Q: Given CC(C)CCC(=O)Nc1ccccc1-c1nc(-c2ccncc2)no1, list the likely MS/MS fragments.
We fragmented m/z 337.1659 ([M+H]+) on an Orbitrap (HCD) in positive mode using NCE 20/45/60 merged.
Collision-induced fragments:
30-100% at m/z 337.1656,121.0391.
5-30% at m/z 174.1274,112.1115,105.0442,91.0537.
0-5% at m/z 239.0925,223.0536,217.1332,142.0858,138.0544,120.0439,94.0646,83.0851,81.0694,55.0539.
